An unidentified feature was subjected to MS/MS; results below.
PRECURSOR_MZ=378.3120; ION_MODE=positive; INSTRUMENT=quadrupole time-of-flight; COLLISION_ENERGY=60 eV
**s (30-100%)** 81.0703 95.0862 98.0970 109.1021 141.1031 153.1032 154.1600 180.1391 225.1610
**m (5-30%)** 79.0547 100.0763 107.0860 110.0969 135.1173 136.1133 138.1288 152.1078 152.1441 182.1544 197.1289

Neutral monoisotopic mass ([M+H]+): 378.3120 - 1.0073 = 377.3047 Da
Q: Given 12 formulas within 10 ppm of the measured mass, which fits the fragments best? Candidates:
C15H39N9S -0.5 ppm, 55%
C22H39N3O2 +1.3 ppm, 100%
C15H36FN9O +5.4 ppm, 66%
C18H35N9 +8.4 ppm, 61%
Formula C22H39N3O2 matches the most product ion signal (+1.3 ppm, 5 rings plus double bonds).
MS2 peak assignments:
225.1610 C12H21N2O2+, loss of C10H19N
180.1391 C11H18NO+, loss of C11H22N2O
154.1600 C10H20N+, loss of C12H20N2O2
153.1032 C8H13N2O+, loss of C14H27NO
141.1031 C7H13N2O+, loss of C15H27NO
95.0862 C7H11+, loss of C15H29N3O2
81.0703 C6H9+, loss of C16H31N3O2
Assign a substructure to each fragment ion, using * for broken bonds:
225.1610 *C(=O)NCC1CCN(C2CCOCC2)CC1
180.1391 *C(=O)N1CCC2(CCCCC2)CC1
154.1600 *N1CCC2(CCCCC2)CC1
141.1031 *C(=O)NCC1CCN(*)CC1
We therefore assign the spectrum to O=C(NCC1CCN(C2CCOCC2)CC1)N1CCC2(CCCCC2)CC1, a compound of formula C22H39N3O2.
Some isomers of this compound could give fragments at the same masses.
